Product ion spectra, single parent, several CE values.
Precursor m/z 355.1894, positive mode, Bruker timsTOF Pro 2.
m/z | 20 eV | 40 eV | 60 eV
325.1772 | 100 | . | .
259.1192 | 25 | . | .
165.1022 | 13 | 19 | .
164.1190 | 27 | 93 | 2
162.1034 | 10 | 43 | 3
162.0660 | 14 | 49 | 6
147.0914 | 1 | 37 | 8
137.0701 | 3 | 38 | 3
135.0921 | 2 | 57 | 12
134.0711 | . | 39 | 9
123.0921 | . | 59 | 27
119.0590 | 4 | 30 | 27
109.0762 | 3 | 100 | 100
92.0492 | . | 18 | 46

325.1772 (C17H21N6O+) rules the low-energy spectrum, and 109.0762 (C6H9N2+) rules the high-energy one.
How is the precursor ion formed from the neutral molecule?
[M+H]+
Molecular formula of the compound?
C18H22N6O2
What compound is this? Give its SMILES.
Cc1ccnc(-c2noc(CNC3CCOC3c3cnn(C)c3C)n2)c1
